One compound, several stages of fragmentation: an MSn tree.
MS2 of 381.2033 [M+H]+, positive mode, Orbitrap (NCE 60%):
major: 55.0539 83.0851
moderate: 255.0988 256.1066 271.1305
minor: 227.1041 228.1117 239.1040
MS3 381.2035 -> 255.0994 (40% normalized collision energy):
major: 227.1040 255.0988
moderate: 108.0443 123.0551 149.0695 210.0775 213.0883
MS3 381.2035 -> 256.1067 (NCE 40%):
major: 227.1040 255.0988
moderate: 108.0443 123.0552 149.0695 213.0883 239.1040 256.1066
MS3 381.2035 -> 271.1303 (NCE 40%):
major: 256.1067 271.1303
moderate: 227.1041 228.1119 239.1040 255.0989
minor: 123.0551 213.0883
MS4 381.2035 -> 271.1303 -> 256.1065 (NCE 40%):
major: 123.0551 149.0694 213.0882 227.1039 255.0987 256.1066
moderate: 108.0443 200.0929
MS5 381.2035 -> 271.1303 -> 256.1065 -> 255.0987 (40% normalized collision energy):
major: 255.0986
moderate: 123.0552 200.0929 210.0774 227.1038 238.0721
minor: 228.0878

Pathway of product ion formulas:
C20H25N6O2+ -(C8H14O)-> C12H11N6O+
C20H25N6O2+ -(C8H13O)-> C12H12N6O+
C20H25N6O2+ -(C7H10O)-> C13H15N6O+ -(CH3)-> C12H12N6O+ -(H)-> C12H11N6O+
1. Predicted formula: C20H24N6O2
2. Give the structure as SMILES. COc1ccc(Nc2ncnc3c2cnn3C)cc1NC(=O)C1CCCCC1
